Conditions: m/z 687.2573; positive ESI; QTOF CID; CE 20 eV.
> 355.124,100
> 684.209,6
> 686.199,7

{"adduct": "[2M+Na]+", "formula": "C18H18F2N2O2"}
